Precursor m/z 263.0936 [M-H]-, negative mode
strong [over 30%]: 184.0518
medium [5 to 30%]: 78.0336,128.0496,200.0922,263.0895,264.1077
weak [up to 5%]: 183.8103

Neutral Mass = 264.1011
Formula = C15H12N4O
Fragments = 184.0518 C10H6N3O-, 128.0496 C9H6N-, 78.0336 C5H4N-
Smiles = O=C(Nc1c[nH]nc1-c1ccccc1)c1cccnc1
Name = N-(3-phenyl-1H-pyrazol-4-yl)pyridine-3-carboxamide
Instrument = Bruker timsTOF Pro 2
Collision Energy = 40 eV
Ccs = 160.9
